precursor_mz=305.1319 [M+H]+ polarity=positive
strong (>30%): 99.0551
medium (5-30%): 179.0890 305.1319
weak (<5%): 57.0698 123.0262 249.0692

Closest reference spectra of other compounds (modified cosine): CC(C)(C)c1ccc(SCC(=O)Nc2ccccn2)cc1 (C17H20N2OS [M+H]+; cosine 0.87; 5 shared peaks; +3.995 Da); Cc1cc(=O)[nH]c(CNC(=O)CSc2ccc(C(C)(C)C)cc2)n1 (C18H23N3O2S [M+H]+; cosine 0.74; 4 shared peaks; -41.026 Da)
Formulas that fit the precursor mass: C16H20N2O2S (+0.2 ppm), C16H17F5 (-1.4 ppm), C11H23F2O5P (-1.6 ppm); 21 CHNOPSFCl formulas within 5 ppm
Formula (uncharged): C16H20N2O2S
Write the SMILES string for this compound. Cc1cc(NC(=O)CSc2ccc(C(C)(C)C)cc2)no1
Instrument: Orbitrap ID-X
Collision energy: NCE 20%
